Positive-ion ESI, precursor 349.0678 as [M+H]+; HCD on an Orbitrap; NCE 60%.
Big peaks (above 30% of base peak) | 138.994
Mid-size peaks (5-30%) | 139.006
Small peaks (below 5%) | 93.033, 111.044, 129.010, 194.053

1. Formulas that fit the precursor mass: C16H13F5OS (-0.6 ppm), C13H12ClF3N4O2 (+1.3 ppm), C11H8F4N6O3 (+3.2 ppm); 63 CHNOPSFCl formulas within 5 ppm
2. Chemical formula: C13H12ClF3N4O2
3. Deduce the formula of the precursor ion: C13H13ClF3N4O2+
4. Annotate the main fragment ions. 138.994 C7H4ClO+
5. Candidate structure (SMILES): Cn1c(C(F)(F)F)nn(CCNC(=O)c2ccccc2Cl)c1=O
